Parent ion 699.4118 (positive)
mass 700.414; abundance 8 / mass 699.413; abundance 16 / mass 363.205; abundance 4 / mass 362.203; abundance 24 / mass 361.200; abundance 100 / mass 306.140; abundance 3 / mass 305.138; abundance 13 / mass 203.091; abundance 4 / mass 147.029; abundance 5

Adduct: [2M+Na]+
Neutral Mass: 338.2107
Formula: C20H26N4O
Precursor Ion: C40H52N8NaO2+
Smiles: CC(C)(C)n1cnc(C(=O)N2CC3(CCCC3)C2c2ccccc2)n1
Name: 2-(1-tert-butyl-1H-1,2,4-triazole-3-carbonyl)-1-phenyl-2-azaspiro[3.4]octane
Instrument: Bruker timsTOF Pro 2
Collision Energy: stepped 20/40/60 eV
Ccs: 286.8
